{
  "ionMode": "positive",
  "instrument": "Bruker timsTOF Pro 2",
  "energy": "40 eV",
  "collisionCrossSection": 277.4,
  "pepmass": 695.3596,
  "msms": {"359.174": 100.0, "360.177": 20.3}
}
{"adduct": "[2M+Na]+", "formula": "C18H25FN2O3"}
